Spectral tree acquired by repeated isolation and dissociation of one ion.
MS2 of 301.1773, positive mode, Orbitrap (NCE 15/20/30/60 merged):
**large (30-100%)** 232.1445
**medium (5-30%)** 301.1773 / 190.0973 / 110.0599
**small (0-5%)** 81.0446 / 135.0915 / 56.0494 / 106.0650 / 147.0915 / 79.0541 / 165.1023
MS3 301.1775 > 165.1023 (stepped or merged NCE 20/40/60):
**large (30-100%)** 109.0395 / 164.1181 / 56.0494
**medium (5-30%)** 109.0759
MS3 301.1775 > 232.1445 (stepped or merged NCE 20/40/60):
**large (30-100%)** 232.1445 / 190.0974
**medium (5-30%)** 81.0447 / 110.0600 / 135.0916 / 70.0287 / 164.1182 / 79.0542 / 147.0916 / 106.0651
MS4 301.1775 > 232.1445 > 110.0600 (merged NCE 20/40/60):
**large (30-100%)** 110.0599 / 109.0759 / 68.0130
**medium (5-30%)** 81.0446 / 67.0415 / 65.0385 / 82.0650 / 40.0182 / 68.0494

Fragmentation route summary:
C15H21N6O+ -(C2H3N3)-> C13H18N3O+ -(C7H10N2)-> C6H8NO+
1. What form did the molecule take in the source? [M+H]+
2. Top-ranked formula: C15H20N6O
3. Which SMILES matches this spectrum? O=C(CCCn1cncn1)N1CCn2nc(C3CC3)cc2C1
